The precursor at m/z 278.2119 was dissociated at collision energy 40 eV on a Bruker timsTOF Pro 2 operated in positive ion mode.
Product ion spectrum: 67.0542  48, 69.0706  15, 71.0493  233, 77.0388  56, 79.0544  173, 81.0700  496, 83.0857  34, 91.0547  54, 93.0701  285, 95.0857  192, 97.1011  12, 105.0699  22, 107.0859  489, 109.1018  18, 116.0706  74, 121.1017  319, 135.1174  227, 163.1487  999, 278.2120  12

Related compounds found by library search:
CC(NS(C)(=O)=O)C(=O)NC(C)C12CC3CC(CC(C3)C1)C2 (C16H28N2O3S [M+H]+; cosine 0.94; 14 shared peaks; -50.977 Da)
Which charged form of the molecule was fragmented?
[M+H]+
Neutral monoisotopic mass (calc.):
277.2042
Predicted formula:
C17H27NO2
Which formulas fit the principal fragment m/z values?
163.1487 C12H19+; 121.1017 C9H13+; 107.0859 C8H11+; 93.0701 C7H9+; 81.0700 C6H9+
Translate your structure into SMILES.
CC(NC(=O)C1CCCO1)C12CC3CC(CC(C3)C1)C2
Q: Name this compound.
N-[1-(adamantan-1-yl)ethyl]oxolane-2-carboxamide
